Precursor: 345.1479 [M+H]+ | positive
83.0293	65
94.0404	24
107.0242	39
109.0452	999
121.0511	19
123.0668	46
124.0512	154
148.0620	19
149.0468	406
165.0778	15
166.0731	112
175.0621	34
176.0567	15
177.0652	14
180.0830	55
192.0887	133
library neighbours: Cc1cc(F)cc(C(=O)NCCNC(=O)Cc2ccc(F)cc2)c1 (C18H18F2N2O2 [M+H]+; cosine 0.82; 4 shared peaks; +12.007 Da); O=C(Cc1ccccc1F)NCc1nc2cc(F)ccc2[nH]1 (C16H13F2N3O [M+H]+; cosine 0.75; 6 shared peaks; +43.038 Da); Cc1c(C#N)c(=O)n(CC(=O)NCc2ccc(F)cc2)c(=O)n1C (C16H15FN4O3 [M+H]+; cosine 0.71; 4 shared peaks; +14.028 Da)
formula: C16H17FN6O2
diagnostic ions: 109.0452 = fluorobenzyl
rdbe: 11
groups: amide, benzene ring, pyrazole, pyrimidine, aryl fluoride
smiles: Cn1ncc2c(=O)[nH]c(NCCNC(=O)Cc3ccc(F)cc3)nc21
instrument: Bruker timsTOF Pro 2
collision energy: 60 eV
ccs: 181.9
